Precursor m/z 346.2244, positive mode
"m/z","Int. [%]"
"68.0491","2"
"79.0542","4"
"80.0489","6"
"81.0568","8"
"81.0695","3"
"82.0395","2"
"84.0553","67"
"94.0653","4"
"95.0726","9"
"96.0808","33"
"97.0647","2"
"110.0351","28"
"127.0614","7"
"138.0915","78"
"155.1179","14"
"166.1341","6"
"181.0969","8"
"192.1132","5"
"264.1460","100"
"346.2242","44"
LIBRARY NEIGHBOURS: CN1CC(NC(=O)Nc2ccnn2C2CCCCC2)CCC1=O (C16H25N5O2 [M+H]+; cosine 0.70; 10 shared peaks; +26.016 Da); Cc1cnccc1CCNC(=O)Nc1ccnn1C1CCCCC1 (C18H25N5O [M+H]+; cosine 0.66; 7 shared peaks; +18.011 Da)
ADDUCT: [M+H]+
CANDIDATE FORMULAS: C10H29ClFN9O (+1.0 ppm), C18H27N5O2 (+1.9 ppm), C12H29F2N5O4 (-4.7 ppm), C15H31N5O2S (-7.9 ppm), C16H26F3N5 (+9.0 ppm); 19 CHNOPSFCl formulas within 10 ppm
FORMULA: C18H27N5O2
FRAGMENTS: 264.1460 C12H18N5O2+, 138.0915 C8H12NO+, 110.0351 C4H4N3O+, 96.0808 C6H10N+, 84.0553 C3H6N3+
SMILES: n1ccc(NC(=O)NC(C)Cc2c(C)noc2C)n1C1CCCCC1
INSTRUMENT: Bruker timsTOF Pro 2
COLLISION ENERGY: stepped 20/40/60 eV
CCS: 180.2
